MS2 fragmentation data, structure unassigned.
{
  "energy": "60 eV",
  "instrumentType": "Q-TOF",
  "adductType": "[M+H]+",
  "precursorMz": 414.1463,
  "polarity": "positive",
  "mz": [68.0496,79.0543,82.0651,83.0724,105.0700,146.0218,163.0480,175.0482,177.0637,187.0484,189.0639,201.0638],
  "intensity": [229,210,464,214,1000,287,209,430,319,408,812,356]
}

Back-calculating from [M+H]+, 414.1463 - 1.0073 yields a neutral mass of 413.1390 Da.
Candidates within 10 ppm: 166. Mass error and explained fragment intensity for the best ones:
C12H22F3N9S2 -0.4 ppm, 100%
C17H16F5N7 +0.7 ppm, 100%
C19H22F3N3O2S +1.3 ppm, 100%
The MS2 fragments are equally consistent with C19H22F3N3O2S and with C17H16F5N7; C19H22F3N3O2S is the formula (+1.3 ppm, RDBE 9).
Assigned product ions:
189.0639 C8H8F3N2+, loss of C11H15NO2S
187.0484 C8H6F3N2+, loss of C11H17NO2S
175.0482 C7H6F3N2+, loss of C12H17NO2S
105.0700 C8H9+, loss of C11H14F3N3O2S
82.0651 C5H8N+, loss of C14H15F3N2O2S
Substructure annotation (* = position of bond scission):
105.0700 *c1ccc(C)c(C)c1
The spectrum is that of 1-(3,4-dimethylbenzenesulfonyl)-4-[5-(trifluoromethyl)pyridin-2-yl]-1,4-diazepane, C19H22F3N3O2S, SMILES c1c(S(=O)(=O)N2CCCN(c3ccc(C(F)(F)F)cn3)CC2)ccc(C)c1C.
